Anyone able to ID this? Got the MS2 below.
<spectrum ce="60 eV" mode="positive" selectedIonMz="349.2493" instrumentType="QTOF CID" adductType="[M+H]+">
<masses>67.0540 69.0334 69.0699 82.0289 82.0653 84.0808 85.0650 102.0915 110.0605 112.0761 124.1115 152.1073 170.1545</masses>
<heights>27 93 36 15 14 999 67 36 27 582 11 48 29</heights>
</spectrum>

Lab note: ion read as [M+H]+, so M = 349.2493 - 1.0073 = 348.2420 Da.
Accurate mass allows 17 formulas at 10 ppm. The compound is C20H32N2O3 (+2.1 ppm, 6 rings plus double bonds).
My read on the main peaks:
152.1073 C9H14NO+, loss of C11H19NO2
112.0761 C6H10NO+, loss of C14H23NO2
102.0915 C5H12NO+, loss of C15H21NO2
85.0650 C5H9O+, loss of C15H24N2O2
84.0808 C5H10N+, loss of C15H23NO3; tetrahydropyridinium (piperidine type)
69.0699 C5H9+, loss of C15H24N2O3
69.0334 C4H5O+, loss of C16H28N2O2
Substructure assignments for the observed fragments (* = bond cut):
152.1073 *C1CCCN(C(=O)C2CC2)C1
102.0915 *N(*)CC1CCCO1
85.0650 *CC1CCCO1
69.0699 *C1CCCC1
Our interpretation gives N-cyclopentyl-1-cyclopropanecarbonyl-N-[(oxolan-2-yl)methyl]piperidine-3-carboxamide (C20H32N2O3): O=C(C1CC1)N1CCCC(C(=O)N(CC2CCCO2)C2CCCC2)C1
